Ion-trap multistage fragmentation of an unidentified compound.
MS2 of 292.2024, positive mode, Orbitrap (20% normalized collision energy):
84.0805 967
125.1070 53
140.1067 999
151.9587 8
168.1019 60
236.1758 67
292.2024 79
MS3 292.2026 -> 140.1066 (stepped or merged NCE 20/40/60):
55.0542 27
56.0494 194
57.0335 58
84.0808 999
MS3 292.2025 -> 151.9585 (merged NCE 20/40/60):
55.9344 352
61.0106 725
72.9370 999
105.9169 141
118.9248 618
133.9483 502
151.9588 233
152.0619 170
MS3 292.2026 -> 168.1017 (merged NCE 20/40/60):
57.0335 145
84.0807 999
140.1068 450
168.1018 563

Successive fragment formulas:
C16H26N3O2+ -(C8H12N2O)-> C8H14NO+
{"adduct": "[M+H]+", "formula": "C16H25N3O2", "smiles": "CCC(=O)N1CCCCC1c1nc(C2CCCCC2)no1", "name": "1-[2-(3-cyclohexyl-1,2,4-oxadiazol-5-yl)piperidin-1-yl]propan-1-one"}
